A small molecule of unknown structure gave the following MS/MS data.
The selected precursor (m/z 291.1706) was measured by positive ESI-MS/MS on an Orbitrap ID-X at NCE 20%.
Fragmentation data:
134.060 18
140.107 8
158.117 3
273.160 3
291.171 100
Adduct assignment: [M+H]+. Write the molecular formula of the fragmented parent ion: C16H23N2O3+. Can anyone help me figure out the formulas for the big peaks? 273.160 C16H21N2O2+, 140.107 C8H14NO+, 134.060 C8H8NO+. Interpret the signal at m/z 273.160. C16H21N2O2+. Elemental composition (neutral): C16H22N2O3. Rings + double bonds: 7. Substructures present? carboxylic acid, amide, pyridine, piperidine. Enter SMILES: O=C(O)CCC1CCCN(C(=O)CCc2cccnc2)C1.
